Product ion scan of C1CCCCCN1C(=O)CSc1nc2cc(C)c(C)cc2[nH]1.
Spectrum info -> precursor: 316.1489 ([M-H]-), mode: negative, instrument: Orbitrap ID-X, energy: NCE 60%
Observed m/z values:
5-30% at m/z 145.077 [C9H9N2-] 217.044 [C11H9N2OS-].
above 30% of base peak at m/z 176.041 [C9H8N2S-] 189.049 [C10H9N2S-].
